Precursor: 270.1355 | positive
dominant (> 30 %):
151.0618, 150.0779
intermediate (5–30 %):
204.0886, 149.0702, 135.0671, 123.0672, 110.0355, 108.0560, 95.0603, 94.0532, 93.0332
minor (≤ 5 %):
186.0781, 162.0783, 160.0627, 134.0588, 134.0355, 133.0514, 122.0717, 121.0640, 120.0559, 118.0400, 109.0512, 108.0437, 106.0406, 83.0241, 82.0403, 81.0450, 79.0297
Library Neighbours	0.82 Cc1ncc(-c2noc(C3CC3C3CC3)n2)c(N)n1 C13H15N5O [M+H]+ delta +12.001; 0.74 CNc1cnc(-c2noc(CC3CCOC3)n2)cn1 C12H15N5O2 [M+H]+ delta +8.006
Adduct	[M+H]+
Candidate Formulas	C11H24FNOS2 (-0.4 ppm), C14H15N5O (+2.1 ppm), C14H23NS2 (+3.8 ppm); 15 CHNOPSFCl formulas within 10 ppm
Formula	C14H15N5O
Precursor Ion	C14H16N5O+
Fragments	204.0886 C9H10N5O+, 150.0779 C6H8N5+, 149.0702 C8H9N2O+, 135.0671 C6H7N4+, 108.0560 C5H6N3+
Smiles	Cc1ncc(-c2noc(C3CC4C=CC3C4)n2)c(N)n1
Instrument	Bruker timsTOF Pro 2
Collision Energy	60 eV
Ccs	165.7
